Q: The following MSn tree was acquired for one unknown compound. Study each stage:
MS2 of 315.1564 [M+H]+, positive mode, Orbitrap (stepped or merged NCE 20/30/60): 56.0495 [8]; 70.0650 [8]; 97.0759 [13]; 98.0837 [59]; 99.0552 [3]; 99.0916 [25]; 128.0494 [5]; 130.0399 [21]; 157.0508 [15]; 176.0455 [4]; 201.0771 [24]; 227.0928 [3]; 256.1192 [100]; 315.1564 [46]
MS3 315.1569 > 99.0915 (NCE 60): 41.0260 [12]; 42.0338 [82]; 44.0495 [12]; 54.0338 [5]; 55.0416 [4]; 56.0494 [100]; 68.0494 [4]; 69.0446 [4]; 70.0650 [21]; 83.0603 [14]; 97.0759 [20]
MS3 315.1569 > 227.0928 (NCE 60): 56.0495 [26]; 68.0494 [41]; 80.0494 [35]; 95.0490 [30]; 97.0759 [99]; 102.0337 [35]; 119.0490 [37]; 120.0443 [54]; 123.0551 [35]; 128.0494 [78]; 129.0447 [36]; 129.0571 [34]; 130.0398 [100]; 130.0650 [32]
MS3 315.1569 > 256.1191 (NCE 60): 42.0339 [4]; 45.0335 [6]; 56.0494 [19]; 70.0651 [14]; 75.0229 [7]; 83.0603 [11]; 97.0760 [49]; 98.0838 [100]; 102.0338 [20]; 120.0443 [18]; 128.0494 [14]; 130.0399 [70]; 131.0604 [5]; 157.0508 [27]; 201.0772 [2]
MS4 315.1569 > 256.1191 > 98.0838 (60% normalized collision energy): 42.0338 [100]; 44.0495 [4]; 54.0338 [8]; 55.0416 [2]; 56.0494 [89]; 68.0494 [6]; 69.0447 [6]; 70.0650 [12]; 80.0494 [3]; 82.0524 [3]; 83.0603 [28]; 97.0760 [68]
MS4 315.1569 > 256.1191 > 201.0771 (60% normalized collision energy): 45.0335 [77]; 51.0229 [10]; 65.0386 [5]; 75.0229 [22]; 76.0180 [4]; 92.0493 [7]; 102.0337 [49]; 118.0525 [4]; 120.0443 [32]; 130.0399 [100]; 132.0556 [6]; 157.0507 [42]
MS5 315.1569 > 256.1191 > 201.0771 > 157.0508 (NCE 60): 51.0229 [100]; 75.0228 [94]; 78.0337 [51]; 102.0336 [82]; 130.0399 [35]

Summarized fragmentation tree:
C15H19N6O2+ -(C10H8N4O2)-> C5H11N2+
C15H19N6O2+ -(C3H8N2O)-> C12H11N4O+
C15H19N6O2+ -(C2H5NO)-> C13H14N5O+ -(C8H4N3O)-> C5H10N2+
C15H19N6O2+ -(C2H5NO)-> C13H14N5O+ -(C3H5N)-> C10H9N4O+ -(C2H4O)-> C8H5N4+
1. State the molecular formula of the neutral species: C15H18N6O2
2. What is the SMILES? O=C(CN1CCN(C(=O)c2nnc3ccccc3n2)CC1)NC
